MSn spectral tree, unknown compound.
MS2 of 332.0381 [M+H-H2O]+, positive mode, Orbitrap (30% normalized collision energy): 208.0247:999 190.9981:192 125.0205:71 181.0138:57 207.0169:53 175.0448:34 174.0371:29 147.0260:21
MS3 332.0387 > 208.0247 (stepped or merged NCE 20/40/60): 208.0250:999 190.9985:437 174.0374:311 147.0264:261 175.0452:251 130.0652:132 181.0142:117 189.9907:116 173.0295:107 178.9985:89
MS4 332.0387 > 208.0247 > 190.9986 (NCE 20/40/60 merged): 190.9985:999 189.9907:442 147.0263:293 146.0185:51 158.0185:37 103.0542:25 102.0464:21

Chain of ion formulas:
C14H13F3NOS2+ -(C4H3F3O)-> C10H10NS2+ -(H3N)-> C10H7S2+
Question: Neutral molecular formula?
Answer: C14H14F3NO2S2
Question: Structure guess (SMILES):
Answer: O=C(CCC(F)(F)F)NCC(O)c1ccc(-c2ccsc2)s1
